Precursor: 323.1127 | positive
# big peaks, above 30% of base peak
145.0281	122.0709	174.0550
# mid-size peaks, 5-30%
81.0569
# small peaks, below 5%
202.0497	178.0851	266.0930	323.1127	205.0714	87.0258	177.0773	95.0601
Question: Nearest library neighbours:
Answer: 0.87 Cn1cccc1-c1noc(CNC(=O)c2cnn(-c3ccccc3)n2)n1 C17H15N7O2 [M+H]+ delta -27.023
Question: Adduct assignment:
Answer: [M+H]+
Question: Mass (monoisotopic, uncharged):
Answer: 322.1066
Question: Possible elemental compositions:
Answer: C10H11FN10O2 (+1.2 ppm), C11H21F3O5S (-2.3 ppm), C17H14N4O3 (-3.6 ppm), C9H21ClF2N4O2S (+3.9 ppm); 33 CHNOPSFCl formulas within 5 ppm
Question: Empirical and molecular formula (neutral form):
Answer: C17H14N4O3
Question: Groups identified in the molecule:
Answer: amide, benzene ring, furan
Question: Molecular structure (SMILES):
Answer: Cn1cccc1-c1noc(CNC(=O)c2cc3ccccc3o2)n1
Question: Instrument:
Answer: Orbitrap ID-X
Question: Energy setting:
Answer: 30% (normalized)
